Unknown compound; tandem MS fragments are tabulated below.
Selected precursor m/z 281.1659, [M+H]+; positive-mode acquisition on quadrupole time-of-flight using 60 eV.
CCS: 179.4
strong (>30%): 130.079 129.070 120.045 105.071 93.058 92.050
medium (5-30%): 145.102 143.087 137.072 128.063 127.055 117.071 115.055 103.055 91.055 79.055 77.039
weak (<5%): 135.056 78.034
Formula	C18H20N2O
Smiles	Cc1ccc2c(c1)C(NC(=O)Cc1cccnc1)C(C)C2
